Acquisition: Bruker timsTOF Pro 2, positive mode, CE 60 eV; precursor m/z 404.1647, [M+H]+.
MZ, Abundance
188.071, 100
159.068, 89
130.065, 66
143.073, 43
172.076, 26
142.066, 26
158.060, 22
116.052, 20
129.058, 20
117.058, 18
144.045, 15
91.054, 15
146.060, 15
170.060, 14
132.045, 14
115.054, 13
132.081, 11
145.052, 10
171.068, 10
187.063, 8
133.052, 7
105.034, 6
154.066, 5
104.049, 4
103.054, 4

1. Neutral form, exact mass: 403.1566
2. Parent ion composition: C20H26N3O4S+
3. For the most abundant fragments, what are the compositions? 188.071 C11H10NO2+; 159.068 C10H9NO+; 130.065 C9H8N+
4. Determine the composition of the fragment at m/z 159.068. C10H9NO+
5. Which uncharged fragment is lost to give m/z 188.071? C9H16N2O2S
6. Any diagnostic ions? 91.054 = benzyl/tropylium
7. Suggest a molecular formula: C20H25N3O4S
8. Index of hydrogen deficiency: 10
9. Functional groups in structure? amide, aniline nitrogen, sulfonamide, benzene ring, morpholine
10. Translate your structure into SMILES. CN(C)S(=O)(=O)c1ccc(N2CCOCC2)c(C(=O)NCc2ccccc2)c1
11. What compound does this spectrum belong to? N-benzyl-5-(dimethylsulfamoyl)-2-(morpholin-4-yl)benzamide
